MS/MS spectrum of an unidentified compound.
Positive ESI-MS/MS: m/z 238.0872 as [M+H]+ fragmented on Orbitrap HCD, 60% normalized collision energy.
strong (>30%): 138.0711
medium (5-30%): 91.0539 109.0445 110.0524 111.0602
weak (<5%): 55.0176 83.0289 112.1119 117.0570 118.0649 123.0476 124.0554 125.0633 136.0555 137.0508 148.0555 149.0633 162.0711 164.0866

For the [M+H]+ case the neutral comes to 238.0872 - 1.0073 = 237.0799 Da.
Of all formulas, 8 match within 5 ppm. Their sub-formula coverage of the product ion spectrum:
C10H14F3NS +0.1 ppm, 90%
C12H12FNO3 -0.8 ppm, 98%
C8H11N7S +1.1 ppm, 6%
C7H13ClFN5O +2.8 ppm, 21%
C6H13FN5O2P +3.5 ppm, 94%
Fragment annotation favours C12H12FNO3, with a -0.8 ppm error and RDBE of 7.
Given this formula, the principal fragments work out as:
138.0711 C8H9FN+, loss of C4H4O3
111.0602 C7H8F+, loss of C5H5NO3
110.0524 C7H7F+, loss of C5H6NO3
109.0445 C7H6F+, loss of C5H7NO3; fluorobenzyl
91.0539 C7H7+, loss of C5H6FNO3
Result: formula C12H12FNO3, SMILES Cc1ccc(N2CC(C(=O)O)CC2=O)cc1F
